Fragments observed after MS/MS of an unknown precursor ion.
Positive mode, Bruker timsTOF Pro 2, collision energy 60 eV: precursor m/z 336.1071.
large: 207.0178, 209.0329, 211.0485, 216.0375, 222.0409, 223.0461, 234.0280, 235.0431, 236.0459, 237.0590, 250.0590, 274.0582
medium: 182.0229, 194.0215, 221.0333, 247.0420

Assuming [M+H]+, subtracting the adduct gives 336.1071 - 1.0073 = 335.0998 Da for the neutral.
The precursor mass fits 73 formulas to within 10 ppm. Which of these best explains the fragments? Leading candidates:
C10H18FN7OS2 0.0 ppm, 92%
C15H12F3N5O +1.3 ppm, 93%
C8H20F2N5O3PS +1.7 ppm, 89%
Scoring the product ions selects C15H12F3N5O (mass error +1.3 ppm, RDBE 11).
What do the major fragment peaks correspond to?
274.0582 C14H7F3N3+, loss of CH6N2O
250.0590 C12H7F3N3+, loss of C3H6N2O
234.0280 C11H3F3N3+, loss of C4H10N2O
223.0461 C11H6F3N2+, loss of C4H7N3O
211.0485 C10H6F3N2+, loss of C5H7N3O
209.0329 C10H4F3N2+, loss of C5H9N3O
207.0178 C10H2F3N2+, loss of C5H11N3O
194.0215 C10H3F3N+, loss of C5H10N4O
182.0229 C9H3F3N+, loss of C6H10N4O
Taken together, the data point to 4-(3-cyano-6,7,8-trifluoroquinolin-4-yl)piperazine-2-carboxamide (C15H12F3N5O; N1CCN(c2c(C#N)cnc3c(F)c(F)c(F)cc23)CC1C(N)=O).
